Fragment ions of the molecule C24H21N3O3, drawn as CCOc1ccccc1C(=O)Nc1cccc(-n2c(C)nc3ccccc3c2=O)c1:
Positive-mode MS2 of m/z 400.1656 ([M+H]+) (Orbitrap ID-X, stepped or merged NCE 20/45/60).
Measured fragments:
120.0443/3 C7H6NO+;121.0282/6 C7H5O2+
121.0647/9 C8H9O+;149.0596/6 C9H9O2+
159.0553/5 C9H7N2O+;234.0789/7 C15H10N2O+
249.0899/2;250.0975/23 C15H12N3O+
251.1055/18;252.1132/6 C15H14N3O+
278.0926/36 C16H12N3O2+;281.1288/2
370.1184/9 C22H16N3O3+;371.1265/12 C22H17N3O3+
400.1653/100 C24H22N3O3+
